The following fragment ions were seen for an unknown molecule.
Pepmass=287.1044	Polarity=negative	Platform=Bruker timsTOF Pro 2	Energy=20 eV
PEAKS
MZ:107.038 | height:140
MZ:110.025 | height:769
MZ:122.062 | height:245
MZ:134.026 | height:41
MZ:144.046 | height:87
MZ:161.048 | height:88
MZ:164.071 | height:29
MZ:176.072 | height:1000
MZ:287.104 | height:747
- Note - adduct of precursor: [M-H]-
- Determine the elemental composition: C15H16N2O4
- Resolved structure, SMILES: COc1ccccc1NC(=O)CCNC(=O)c1ccoc1
- What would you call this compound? 3-[(furan-3-yl)formamido]-N-(2-methoxyphenyl)propanamide
